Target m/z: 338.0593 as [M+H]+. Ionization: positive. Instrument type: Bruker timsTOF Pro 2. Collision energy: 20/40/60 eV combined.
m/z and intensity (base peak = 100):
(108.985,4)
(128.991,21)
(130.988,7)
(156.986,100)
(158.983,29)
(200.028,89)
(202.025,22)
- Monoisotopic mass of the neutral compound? 337.0517
- Main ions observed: 200.028 C9H8ClFNO+, 156.986 C7H3ClFO+, 128.991 C6H3ClF+
- Formula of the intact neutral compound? C16H13ClFNO4
- Which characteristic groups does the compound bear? amide; benzene ring; aryl fluoride; aryl chloride
- SMILES: O=C(NCCOc1ccc2c(c1)OCO2)c1c(F)cccc1Cl
